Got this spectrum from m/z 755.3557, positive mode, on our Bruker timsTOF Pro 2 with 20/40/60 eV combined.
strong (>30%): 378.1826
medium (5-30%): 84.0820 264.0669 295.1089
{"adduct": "[2M+H]+", "formula": "C22H23N3O3", "precursor_ion": "C44H47N6O6+", "fragments": "378.1826 C22H24N3O3+, 295.1089 C17H15N2O3+, 264.0669 C16H10NO3+", "smiles": "CN(C(=O)c1cccc(CN2C(=O)c3ccccc3C2=O)c1)C1CCNCC1", "name": "3-[(1,3-dioxo-2,3-dihydro-1H-isoindol-2-yl)methyl]-N-methyl-N-(piperidin-4-yl)benzamide"}
